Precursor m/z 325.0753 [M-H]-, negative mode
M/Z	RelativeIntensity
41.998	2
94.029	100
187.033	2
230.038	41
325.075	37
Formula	C16H14N4O2S
Smiles	O=C(c1cc(-c2cccs2)[nH]n1)N1CC(Oc2cccnc2)C1
Instrument	Orbitrap ID-X
Collision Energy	20% (normalized)
